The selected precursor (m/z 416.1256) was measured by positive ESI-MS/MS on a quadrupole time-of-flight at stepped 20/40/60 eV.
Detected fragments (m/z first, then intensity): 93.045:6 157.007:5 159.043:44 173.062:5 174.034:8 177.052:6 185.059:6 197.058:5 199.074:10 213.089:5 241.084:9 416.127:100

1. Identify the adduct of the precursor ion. [M+H]+
2. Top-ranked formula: C18H20F3N3O3S
3. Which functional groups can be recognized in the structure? aniline nitrogen, sulfonamide, benzene ring, pyridine, trifluoromethyl
4. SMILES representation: NS(=O)(=O)c1cccnc1NCC1(c2cccc(C(F)(F)F)c2)CCOCC1
